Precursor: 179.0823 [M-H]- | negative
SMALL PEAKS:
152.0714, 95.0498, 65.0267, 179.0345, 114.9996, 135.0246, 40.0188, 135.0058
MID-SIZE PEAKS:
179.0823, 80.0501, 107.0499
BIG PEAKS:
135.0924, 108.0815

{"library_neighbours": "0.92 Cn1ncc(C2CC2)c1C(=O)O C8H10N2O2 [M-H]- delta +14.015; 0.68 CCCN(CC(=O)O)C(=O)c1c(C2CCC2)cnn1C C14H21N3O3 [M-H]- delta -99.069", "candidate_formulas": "C9H12N2O2 (-1.7 ppm), C4H13ClN6 (+3.1 ppm)", "formula": "C9H12N2O2", "fragments": "152.0714 C8H10NO2-; 135.0924 C8H11N2-", "smiles": "Cn1ncc(C2CCC2)c1C(=O)O", "instrument": "Orbitrap ID-X", "collision_energy": "20% (normalized)"}
